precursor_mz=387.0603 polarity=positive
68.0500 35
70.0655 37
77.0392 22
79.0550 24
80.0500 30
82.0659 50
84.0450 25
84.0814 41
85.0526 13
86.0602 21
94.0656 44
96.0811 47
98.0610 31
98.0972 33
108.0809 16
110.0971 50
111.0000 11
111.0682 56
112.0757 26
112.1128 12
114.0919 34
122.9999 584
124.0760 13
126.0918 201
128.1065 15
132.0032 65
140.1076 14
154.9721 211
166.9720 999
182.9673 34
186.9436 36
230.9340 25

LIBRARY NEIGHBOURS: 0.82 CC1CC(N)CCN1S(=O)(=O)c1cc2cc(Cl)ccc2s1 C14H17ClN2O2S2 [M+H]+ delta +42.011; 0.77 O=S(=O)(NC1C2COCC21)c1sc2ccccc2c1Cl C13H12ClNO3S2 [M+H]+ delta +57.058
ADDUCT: [M+H]+
FORMULA: C16H19ClN2O3S2
GROUPS: tertiary amine; sulfonamide; benzene ring; morpholine; thiophene; aryl chloride
SMILES: O=S(=O)(NCC1CN(C2CC2)CCO1)c1cc2cc(Cl)ccc2s1
INSTRUMENT: Bruker timsTOF Pro 2
COLLISION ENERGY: 60 eV
CCS: 195.2
